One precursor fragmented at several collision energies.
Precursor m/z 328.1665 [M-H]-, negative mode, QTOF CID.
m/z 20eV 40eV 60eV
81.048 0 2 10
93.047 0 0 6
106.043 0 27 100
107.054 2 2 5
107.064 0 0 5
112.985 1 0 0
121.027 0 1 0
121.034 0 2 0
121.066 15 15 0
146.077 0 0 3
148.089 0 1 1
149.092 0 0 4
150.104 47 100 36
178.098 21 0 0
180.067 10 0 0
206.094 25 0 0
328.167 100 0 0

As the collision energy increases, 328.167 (C18H22N3O3-) gives way to 106.043 (C5H4N3-) as the dominant ion.
1. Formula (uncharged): C18H23N3O3
2. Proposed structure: C1CC(c2ccn[nH]2)CN(C(=O)COCc2cccc(OC)c2)C1
